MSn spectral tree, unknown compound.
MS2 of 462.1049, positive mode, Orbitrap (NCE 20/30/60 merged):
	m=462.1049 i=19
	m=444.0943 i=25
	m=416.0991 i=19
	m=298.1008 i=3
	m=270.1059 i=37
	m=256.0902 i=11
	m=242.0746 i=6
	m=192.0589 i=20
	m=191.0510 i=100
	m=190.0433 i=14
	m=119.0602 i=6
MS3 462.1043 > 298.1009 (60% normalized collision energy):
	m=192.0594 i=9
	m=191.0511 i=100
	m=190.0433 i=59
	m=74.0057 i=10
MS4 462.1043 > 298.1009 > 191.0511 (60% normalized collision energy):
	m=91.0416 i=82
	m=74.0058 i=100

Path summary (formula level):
C22H22ClFN3O3S+ -(C6H6ClFO2)-> C16H16N3OS+ -(C7H7O)-> C9H9N3S+
adduct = [M+H]+
formula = C22H21ClFN3O3S
smiles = O=C(O)C1(Cc2cccc(Nc3nccs3)n2)CCC(Oc2cccc(Cl)c2F)CC1
